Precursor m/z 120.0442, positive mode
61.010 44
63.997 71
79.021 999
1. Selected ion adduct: [M+H-2H2O]+
2. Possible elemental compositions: C5H11F2NS (+0.2 ppm), C7H9NO3 (-1.2 ppm)
3. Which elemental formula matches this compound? C7H9NO3
4. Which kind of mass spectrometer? Orbitrap ID-X
5. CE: NCE 20%
